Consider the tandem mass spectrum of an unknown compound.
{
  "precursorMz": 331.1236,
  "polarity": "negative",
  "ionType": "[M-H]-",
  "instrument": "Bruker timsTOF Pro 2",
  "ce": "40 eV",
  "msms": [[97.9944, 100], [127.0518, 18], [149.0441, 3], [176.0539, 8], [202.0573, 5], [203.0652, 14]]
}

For [M-H]- the neutral molecule weighs 331.1236 + 1.0073 = 332.1309.
Got 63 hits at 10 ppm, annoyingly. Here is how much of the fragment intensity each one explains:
C10H19F3N4O5 +0.4 ppm, 100%
C16H20N4O2S +0.5 ppm, 100%
C11H23F2N2O5P -1.2 ppm, 100%
C11H21ClN8S +3.1 ppm, 100%
C13H18F2N4O4 +3.8 ppm, 100%
C10H19F3N4O5 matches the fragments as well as C16H20N4O2S; still, the formula is C16H20N4O2S (+0.5 ppm, RDBE 9).
Taking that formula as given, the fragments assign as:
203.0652 C11H11N2S-, loss of C5H8N2O2
202.0573 C11H10N2S-, loss of C5H9N2O2
176.0539 C10H10NS-, loss of C6H9N3O2
127.0518 C5H7N2O2-, loss of C11H12N2S
97.9944 C3H2N2S-, loss of C13H17N2O2
Bond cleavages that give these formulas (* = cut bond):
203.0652 *Nc1ncc(Cc2cccc(C)c2)s1
202.0573 *Nc1ncc(Cc2cccc(C)c2)s1
176.0539 *c1cccc(Cc2cnc(*)s2)c1
127.0518 *C(=O)CN(C)CC(N)=O
Pretty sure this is Cc1cccc(Cc2cnc(NC(=O)CN(C)CC(N)=O)s2)c1 - formula checks out as C16H20N4O2S.
